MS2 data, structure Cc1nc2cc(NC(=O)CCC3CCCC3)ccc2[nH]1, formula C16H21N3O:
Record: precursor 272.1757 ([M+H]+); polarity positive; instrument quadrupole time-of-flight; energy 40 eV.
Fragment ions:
dominant (>30%): 148.088 [C8H10N3+], 272.176 [C16H22N3O+]. intermediate (5-30%): 107.061, 147.080, 149.072, 188.082 [C10H10N3O+]. minor (<5%): 79.054 [C6H7+], 80.049 [C5H6N+], 108.045, 121.076, 131.061 [C8H7N2+], 133.064, 174.067 [C9H8N3O+].
Collision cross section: 178.3
